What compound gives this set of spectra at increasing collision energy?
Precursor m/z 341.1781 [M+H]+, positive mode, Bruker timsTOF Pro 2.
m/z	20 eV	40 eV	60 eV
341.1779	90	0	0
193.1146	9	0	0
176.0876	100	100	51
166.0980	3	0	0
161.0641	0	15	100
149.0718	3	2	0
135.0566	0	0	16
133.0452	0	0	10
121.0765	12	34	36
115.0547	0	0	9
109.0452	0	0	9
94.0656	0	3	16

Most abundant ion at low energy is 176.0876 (C11H11FN+); at high energy it is 161.0641 (C10H8FN+).
- Note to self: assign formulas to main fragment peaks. 176.0876 C11H11FN+; 161.0641 C10H8FN+; 135.0566 C7H7N2O+; 133.0452 C9H6F+; 121.0765 C7H9N2+; 94.0656 C6H8N+
- So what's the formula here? C19H21FN4O
- Report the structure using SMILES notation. Cn1cc(CCNC(=O)C2CCc3cn[nH]c3C2)c2ccc(F)cc21
